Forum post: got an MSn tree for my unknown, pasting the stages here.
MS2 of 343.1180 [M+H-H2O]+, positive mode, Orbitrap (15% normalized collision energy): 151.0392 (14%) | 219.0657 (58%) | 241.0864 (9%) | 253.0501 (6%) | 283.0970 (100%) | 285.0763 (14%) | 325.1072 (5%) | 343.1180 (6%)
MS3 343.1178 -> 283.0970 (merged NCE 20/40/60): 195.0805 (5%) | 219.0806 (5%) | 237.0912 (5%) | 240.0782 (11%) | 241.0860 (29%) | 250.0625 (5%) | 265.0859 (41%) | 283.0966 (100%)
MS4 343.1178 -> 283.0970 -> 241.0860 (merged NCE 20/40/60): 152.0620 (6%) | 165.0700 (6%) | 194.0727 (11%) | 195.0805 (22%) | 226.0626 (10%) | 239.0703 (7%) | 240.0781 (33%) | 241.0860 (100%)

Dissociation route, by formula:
C19H19O6+ -(C2H4O2)-> C17H15O4+ -(C2H2O)-> C15H13O3+
formula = C19H20O7
class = Organoheterocyclic compounds > Benzofurans
smiles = COC(=O)C1C(CC(C)=O)C=CC(O)C12Oc1cc(C)cc(O)c1C2=O
